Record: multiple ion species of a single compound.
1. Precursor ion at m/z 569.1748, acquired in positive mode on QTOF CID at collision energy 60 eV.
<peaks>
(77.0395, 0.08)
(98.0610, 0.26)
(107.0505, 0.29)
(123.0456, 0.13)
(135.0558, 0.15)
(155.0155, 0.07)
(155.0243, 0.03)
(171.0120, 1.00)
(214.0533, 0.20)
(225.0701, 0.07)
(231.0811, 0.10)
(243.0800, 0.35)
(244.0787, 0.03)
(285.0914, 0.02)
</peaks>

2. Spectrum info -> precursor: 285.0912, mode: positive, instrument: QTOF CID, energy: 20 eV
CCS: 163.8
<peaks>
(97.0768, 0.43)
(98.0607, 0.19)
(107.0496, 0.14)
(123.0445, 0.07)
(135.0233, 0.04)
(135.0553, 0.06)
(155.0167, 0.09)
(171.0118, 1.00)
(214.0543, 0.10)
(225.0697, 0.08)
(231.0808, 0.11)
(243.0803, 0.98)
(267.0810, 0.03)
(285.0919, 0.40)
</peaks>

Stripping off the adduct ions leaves 284.0838 from 569.1748 as [2M+H]+, 284.0839 from 285.0912 as [M+H]+.
1. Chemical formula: C12H16N2O4S
2. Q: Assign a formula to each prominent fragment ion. from the [M+H]+ precursor, 243.0803 C10H15N2O3S+, 171.0118 C7H7O3S+, 107.0496 C7H7O+, 98.0607 C5H8NO+, 97.0768 C5H9N2+
3. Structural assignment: COc1ccc(S(=O)(=O)N2CCNC(=O)CC2)cc1
